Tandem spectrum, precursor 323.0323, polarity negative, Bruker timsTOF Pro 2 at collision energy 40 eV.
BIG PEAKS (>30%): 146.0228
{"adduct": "[M-H]-", "formula": "C11H11F3N2O4S", "smiles": "C=CCN(CC(=O)O)S(=O)(=O)c1cccnc1C(F)(F)F"}
